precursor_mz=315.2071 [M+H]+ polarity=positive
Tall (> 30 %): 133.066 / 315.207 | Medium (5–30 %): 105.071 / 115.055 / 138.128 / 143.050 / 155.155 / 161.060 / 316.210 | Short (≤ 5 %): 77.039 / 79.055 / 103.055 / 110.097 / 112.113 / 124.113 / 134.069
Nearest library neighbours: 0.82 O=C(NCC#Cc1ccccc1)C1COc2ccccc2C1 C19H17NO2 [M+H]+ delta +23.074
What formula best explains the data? C19H26N2O2
State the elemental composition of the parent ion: C19H27N2O2+
What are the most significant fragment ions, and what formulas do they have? 161.060 C10H9O2+; 155.155 C9H19N2+; 133.066 C9H9O+; 115.055 C9H7+; 105.071 C8H9+
Class-specific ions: 77.039 = phenyl
Putative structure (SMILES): CN1CCC2(CC1)CCN(C(=O)C1CC1c1cccc(O)c1)C2
Instrument: Bruker timsTOF Pro 2
Collision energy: stepped 20/40/60 eV
CCS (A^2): 185.1
